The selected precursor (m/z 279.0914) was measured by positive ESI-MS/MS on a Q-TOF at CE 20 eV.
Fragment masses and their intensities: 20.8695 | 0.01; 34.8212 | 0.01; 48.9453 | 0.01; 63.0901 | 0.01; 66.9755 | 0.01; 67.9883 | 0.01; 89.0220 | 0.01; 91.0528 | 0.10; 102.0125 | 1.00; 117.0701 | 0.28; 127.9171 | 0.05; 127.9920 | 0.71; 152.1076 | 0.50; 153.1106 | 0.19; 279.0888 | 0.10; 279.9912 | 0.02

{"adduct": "[M+H]+", "neutral_mass": "278.0837", "precursor_ion": "C12H15N4O2S+", "fragments": "152.1076 C9H14NO+; 127.9920 C3H2N3OS+; 102.0125 C2H4N3S+", "diagnostic_ions": "91.0528 = benzyl/tropylium", "formula": "C12H14N4O2S", "rdbe": "8", "groups": "alcohol, urea, benzene ring", "smiles": "O=C(Nc1cnns1)NC(CO)Cc1ccccc1"}
